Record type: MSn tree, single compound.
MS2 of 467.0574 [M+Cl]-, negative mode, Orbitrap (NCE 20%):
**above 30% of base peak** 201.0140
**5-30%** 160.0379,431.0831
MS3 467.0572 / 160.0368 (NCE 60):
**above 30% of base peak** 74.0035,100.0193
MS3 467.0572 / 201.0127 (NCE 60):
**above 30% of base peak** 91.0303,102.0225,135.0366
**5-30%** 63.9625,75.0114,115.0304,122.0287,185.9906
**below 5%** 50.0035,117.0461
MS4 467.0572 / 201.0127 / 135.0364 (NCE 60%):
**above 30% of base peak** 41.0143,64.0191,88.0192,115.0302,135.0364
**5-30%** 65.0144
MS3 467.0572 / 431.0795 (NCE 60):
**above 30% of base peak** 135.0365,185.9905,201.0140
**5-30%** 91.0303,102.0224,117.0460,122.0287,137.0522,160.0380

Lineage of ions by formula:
C17H16ClF4N4O3S-, minus ClH gives C17H15F4N4O3S-
- Identify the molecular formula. C17H16F4N4O3S
- Structure, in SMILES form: CN1c2ccc(F)cc2N(CCNC(=O)Nc2ccccc2C(F)(F)F)S1(=O)=O
